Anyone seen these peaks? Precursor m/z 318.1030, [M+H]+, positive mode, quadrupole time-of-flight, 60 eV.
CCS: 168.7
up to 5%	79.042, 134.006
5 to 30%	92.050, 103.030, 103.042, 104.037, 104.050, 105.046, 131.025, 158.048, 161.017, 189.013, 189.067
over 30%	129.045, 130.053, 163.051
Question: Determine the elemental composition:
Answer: C14H15N5O2S
Question: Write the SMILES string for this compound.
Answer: CCc1nnc(SCc2cn3cccc(C(=O)OC)c3n2)[nH]1
